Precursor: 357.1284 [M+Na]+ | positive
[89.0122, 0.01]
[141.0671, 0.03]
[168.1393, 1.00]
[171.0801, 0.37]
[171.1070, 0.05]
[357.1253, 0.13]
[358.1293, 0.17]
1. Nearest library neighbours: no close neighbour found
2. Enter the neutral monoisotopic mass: 334.1385
3. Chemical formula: C14H26N2O3S2
4. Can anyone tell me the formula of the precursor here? C14H26N2NaO3S2+
5. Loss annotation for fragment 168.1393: C4H8NNaO2S2
6. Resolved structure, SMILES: CC1(C)CC(CC(=O)NCCS(=O)(=O)N2CCSCC2)C1
7. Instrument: Bruker timsTOF Pro 2
8. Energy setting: 40 eV
9. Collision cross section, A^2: 191.0
